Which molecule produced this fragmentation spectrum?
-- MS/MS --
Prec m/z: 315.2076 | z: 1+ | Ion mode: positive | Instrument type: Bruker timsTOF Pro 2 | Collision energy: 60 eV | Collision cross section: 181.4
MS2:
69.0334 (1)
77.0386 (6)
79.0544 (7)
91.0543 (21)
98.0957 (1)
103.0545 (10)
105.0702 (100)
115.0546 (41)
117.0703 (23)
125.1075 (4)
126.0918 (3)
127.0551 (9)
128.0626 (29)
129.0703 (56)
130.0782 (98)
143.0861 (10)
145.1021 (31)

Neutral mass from [M+H]+: 315.2076 - 1.0073 = 314.2003 Da.
Taking C19H26N2O2 from the 19 candidates at 10 ppm (+2.8 ppm error, RDBE 8).
Fragment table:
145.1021 C11H13+, loss of C8H14N2O2
130.0782 C10H10+, loss of C9H17N2O2
129.0703 C10H9+, loss of C9H18N2O2
128.0626 C10H8+, loss of C9H19N2O2
117.0703 C9H9+, loss of C10H18N2O2
115.0546 C9H7+, loss of C10H20N2O2
105.0702 C8H9+, loss of C11H18N2O2
Candidate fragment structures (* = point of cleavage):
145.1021 *C1(c2cc(C)cc(C)c2)CC1
105.0702 *c1cc(C)cc(C)c1
Answer: C19H26N2O2, Cc1cc(C)cc(C2(C(=O)NC(C)CN3CCCC3=O)CC2)c1
